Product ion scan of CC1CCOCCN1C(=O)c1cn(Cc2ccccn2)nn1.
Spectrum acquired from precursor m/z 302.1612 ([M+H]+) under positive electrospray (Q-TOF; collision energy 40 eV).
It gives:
strong (>30%): 92.0496
medium (5-30%): 80.0492 131.0608 132.0700 133.0761 159.0551
weak (<5%): 65.0383 94.0643
Collision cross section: 169.0
